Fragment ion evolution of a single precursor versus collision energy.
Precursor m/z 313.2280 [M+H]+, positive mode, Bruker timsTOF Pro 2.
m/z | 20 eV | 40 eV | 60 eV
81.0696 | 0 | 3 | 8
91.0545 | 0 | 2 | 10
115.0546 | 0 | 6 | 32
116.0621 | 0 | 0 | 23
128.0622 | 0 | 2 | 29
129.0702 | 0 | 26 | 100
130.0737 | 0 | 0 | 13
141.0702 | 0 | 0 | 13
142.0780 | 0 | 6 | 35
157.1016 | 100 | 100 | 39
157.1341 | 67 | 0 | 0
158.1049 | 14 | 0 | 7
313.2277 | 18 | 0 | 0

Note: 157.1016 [C12H13+] is the top peak at low CE, replaced by 129.0702 [C10H9+] once the energy is high.
1. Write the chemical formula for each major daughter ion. 157.1341 C8H17N2O+, 157.1016 C12H13+, 142.0780 C11H10+, 141.0702 C11H9+, 129.0702 C10H9+, 128.0622 C10H8+, 116.0621 C9H8+, 115.0546 C9H7+
2. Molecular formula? C20H28N2O
3. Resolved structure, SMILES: CC(=O)NC1CCC(NC2CC3CCCc4cccc2c43)CC1
4. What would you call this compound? N-{4-[(1,2,2a,3,4,5-hexahydroacenaphthylen-1-yl)amino]cyclohexyl}acetamide
